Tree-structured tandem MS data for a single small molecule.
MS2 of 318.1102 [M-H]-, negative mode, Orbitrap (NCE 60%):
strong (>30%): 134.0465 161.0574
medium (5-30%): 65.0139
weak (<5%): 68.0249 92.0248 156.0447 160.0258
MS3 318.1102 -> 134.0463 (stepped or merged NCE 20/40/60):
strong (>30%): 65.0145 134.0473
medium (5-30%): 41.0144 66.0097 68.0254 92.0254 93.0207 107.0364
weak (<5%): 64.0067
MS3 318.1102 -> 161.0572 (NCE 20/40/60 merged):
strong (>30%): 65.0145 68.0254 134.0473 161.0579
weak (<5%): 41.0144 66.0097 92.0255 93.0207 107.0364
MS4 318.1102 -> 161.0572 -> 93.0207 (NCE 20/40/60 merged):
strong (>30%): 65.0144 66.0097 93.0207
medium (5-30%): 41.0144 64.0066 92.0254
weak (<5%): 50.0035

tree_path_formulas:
C16H12N7O- -(C10H7NO)-> C6H5N6-
1. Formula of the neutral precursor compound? C16H13N7O
2. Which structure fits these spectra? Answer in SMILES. O=C(Cn1ccc2ccccc21)Nc1cc(-n2cncn2)ncn1
